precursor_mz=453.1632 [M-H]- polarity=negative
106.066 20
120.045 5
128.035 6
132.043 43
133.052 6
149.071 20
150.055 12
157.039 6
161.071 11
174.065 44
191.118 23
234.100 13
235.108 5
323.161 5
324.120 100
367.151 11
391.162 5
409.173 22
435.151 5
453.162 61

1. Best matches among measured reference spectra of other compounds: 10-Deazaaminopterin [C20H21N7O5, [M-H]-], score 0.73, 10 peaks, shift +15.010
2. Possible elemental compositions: C22H29Cl2FN4O (+0.5 ppm), C20H22N8O5 (-1.8 ppm), C26H25F3N2S (+3.1 ppm); 128 CHNOPSFCl formulas within 5 ppm
3. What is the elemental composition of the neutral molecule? C20H22N8O5
4. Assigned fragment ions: 435.151 C20H19N8O4-; 409.173 C19H21N8O3-; 191.118 C11H15N2O-; 161.071 C9H9N2O-; 150.055 C8H8NO2-; 149.071 C8H9N2O-; 128.035 C5H6NO3-; 106.066 C7H8N-
5. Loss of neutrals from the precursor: H2O (water) to 435.151, CO2 (carbon dioxide) to 409.173
6. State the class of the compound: Amino acids, peptides, and analogues
7. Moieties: carboxylic acid; amide; aniline nitrogen; benzene ring; pyrimidine
8. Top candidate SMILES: O=C(NC(CCC(=O)O)C(=O)O)c1ccc(N(C)Cc2cnc3nc(N)nc(N)c3n2)cc1
9. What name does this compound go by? methotrexate
10. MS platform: Orbitrap ID-X
11. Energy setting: stepped or merged NCE 20/30/60
